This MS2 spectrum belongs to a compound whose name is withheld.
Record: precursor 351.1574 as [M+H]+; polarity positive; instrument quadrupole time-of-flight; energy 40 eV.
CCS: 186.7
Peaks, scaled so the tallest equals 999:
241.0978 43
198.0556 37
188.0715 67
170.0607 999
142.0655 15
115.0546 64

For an [M+H]+ ion, the uncharged species has mass 351.1574 - 1.0073 = 350.1501 Da.
10 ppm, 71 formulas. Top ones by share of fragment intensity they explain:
C15H19FN6O3 -0.4 ppm, 100%
C16H23N4O3P -1.9 ppm, 100%
C8H25ClFN8O2P -2.7 ppm, 100%
C18H18N6O2 +2.9 ppm, 100%
C13H19ClN10 +5.3 ppm, 100%
Equally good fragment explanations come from C18H18N6O2 and C13H19ClN10. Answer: C18H18N6O2, with +2.9 ppm error and RDBE 13.
Assign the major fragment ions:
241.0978 C14H13N2O2+, loss of C4H6N4
198.0556 C12H8NO2+, loss of C6H11N5
170.0607 C11H8NO+, loss of C7H11N5O
Suggested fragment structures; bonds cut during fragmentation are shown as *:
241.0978 *C(C)NC(=O)c1cc(Oc2ccccc2)ccn1
198.0556 *C(=O)c1cc(Oc2ccccc2)ccn1
170.0607 *c1cc(Oc2ccccc2)ccn1
The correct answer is N-[1-(1-cyclopropyl-1H-1,2,3,4-tetrazol-5-yl)ethyl]-4-phenoxypyridine-2-carboxamide, C18H18N6O2, SMILES CC(NC(=O)c1cc(Oc2ccccc2)ccn1)c1nnnn1C1CC1.
Can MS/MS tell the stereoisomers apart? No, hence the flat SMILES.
